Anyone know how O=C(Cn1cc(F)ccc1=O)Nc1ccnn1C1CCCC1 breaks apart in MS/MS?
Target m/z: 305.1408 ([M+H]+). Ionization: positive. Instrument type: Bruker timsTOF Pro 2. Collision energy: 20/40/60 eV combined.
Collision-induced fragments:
strong (>30%): 154.030 126.035 98.040
medium (5-30%): 305.141 152.119 84.056
weak (<5%): 237.078 96.025 78.034
Ion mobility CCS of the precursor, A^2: 168.7
